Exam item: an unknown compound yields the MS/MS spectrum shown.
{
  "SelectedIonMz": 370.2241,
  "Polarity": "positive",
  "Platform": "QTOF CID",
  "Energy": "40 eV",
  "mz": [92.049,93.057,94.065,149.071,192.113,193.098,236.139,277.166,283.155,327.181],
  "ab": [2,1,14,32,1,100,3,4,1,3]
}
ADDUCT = [M+H]+
FORMULA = C20H27N5O2
SMILES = CC1Cc2c(C(=O)N3CCN(Cc4cccnc4)CC3)nn(C)c2C(C)O1
